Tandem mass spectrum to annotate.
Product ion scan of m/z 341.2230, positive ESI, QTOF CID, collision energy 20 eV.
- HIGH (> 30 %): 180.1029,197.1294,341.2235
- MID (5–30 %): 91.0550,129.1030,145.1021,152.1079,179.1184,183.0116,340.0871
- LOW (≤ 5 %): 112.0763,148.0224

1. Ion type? [M+H]+
2. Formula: C21H28N2O2
3. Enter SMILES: O=C(NC(Cc1ccccc1)C1CC1)C1CCCN(C(=O)C2CC2)C1
